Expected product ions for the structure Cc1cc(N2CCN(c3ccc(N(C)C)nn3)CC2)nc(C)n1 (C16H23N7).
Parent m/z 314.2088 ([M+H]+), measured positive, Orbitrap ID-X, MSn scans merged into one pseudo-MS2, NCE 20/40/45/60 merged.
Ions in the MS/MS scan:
weak, up to 5%: 79.0289,80.0493,105.0697,109.0758,121.0758,123.0914,179.1177 | medium, 5 to 30%: 42.0338,44.0494,66.0337,107.0602,122.0711,148.0867,149.0820,175.0978,176.1182 | strong, over 30%: 150.1024,165.1134,191.1290,314.2083
